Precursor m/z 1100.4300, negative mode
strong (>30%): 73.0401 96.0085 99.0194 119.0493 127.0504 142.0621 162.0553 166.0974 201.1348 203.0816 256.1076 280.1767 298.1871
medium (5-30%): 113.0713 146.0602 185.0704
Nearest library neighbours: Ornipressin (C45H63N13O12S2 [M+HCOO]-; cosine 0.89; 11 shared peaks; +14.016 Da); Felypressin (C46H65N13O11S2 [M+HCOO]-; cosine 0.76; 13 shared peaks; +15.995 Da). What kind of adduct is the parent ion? [M+HCOO]-. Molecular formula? C46H65N13O12S2. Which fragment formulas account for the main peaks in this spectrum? 201.1348 C8H17N4O2-, 99.0194 C3H3N2O2-, 73.0401 C2H5N2O-. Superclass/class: Carboxylic acids and derivatives / Amino acids, peptides, and analogues. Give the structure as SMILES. NCCCCC(NC(=O)C1CCCN1C(=O)C1CSSCC(N)C(=O)NC(Cc2ccc(O)cc2)C(=O)NC(Cc2ccccc2)C(=O)NC(CCC(N)=O)C(=O)NC(CC(N)=O)C(=O)N1)C(=O)NCC(N)=O. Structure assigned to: Lypressin. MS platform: Orbitrap ID-X. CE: stepped or merged NCE 15/20/60.
